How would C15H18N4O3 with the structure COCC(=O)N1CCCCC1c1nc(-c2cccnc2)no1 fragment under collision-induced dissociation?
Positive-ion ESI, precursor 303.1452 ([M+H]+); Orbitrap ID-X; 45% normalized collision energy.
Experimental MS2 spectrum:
45.0333 (I=289)[C2H5O+] 82.0648 (I=234)[C5H8N+] 84.0804 (I=262)[C5H10N+] 98.0960 (I=425)[C6H12N+] 105.0443 (I=1000)[C6H5N2+] 128.1067 (I=629)[C7H14NO+] 139.0863 (I=267)[C7H11N2O+] 148.0503 (I=236)[C7H6N3O+]
